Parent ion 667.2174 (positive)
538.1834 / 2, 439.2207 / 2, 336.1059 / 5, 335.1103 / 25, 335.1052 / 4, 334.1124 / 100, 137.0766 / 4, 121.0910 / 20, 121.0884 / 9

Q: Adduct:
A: [2M+H]+
Q: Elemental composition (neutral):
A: C17H19NO4S
Q: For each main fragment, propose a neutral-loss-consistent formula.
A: 334.1124 C17H20NO4S+; 121.0884 C8H11N+
Q: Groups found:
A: carboxylic acid; aniline nitrogen; sulfonamide; benzene ring
Q: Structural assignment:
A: Cc1cccc(N(C)S(=O)(=O)c2ccc(CCC(=O)O)cc2)c1
Q: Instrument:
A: Bruker timsTOF Pro 2
Q: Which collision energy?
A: 20 eV
Q: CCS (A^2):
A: 239.3
